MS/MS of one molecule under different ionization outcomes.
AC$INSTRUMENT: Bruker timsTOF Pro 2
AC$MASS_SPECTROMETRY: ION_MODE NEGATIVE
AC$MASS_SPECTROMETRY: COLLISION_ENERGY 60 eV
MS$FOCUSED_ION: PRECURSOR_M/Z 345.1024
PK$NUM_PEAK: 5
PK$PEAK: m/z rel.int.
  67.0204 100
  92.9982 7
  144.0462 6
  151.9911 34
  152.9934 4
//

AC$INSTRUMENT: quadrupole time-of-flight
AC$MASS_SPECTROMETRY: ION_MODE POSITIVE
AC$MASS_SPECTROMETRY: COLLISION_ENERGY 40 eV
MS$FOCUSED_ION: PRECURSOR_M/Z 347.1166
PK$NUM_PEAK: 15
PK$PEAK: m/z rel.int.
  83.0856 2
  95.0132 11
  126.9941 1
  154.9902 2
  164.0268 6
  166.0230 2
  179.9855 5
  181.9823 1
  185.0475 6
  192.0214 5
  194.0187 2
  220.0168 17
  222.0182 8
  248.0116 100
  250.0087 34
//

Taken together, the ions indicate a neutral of 346.1097 from 345.1024 as [M-H]-, 346.1093 from 347.1166 as [M+H]+.
Question: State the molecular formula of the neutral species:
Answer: C18H19ClN2O3
Question: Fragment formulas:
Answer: from the [M-H]- precursor, 151.9911 C7H3ClNO-; 144.0462 C9H6NO-; 92.9982 C5HO2-; 67.0204 C4H3O-
Question: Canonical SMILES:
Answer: O=C(Nc1ccc(Cl)c(C(=O)NC2CCCCC2)c1)c1ccco1
